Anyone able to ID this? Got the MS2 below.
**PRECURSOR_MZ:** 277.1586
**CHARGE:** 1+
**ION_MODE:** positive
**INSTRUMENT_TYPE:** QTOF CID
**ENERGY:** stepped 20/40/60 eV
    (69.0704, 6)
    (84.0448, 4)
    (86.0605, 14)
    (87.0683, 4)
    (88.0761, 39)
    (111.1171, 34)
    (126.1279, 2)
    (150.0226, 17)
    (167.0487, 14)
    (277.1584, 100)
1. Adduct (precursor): [M+H]+
2. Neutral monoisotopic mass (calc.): 276.1508
3. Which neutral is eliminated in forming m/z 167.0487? C8H14
4. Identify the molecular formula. C12H24N2O3S
5. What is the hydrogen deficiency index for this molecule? 2
6. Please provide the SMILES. O=S(=O)(NCCC1CCCCC1)N1CCOCC1
7. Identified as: N-(2-cyclohexylethyl)morpholine-4-sulfonamide
